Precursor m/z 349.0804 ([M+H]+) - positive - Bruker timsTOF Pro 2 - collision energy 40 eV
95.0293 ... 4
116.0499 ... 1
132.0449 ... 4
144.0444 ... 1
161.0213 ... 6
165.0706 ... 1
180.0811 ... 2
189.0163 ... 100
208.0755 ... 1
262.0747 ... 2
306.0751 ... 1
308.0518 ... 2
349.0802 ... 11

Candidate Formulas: C17H11F3N2O3 (+2.7 ppm), C13H10F2N8S (+4.0 ppm), C12H14F2N4O4S (+7.9 ppm), C9H19Cl2FN6OS (+8.4 ppm); 118 CHNOPSFCl formulas within 10 ppm
Formula: C17H11F3N2O3
Precursor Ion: C17H12F3N2O3+
Fragments: 189.0163 C8H4F3O2+, 161.0213 C7H4F3O+
Smiles: O=C(Nc1cccc(-c2cnco2)c1)c1ccc(OC(F)(F)F)cc1
